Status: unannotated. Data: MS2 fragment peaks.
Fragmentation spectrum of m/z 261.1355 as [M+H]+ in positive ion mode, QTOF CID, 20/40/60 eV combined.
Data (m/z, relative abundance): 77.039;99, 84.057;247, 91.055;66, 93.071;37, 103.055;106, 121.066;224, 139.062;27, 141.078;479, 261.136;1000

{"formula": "C13H16N4O2", "smiles": "CC(c1cccc(O)c1)N(C)C(=O)c1cnnn1C"}
